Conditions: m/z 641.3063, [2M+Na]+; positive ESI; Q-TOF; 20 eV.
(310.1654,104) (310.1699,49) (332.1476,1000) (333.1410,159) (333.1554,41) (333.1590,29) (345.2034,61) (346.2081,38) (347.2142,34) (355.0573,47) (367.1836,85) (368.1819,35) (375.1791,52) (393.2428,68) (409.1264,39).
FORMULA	C17H19N5O
RDBE	11
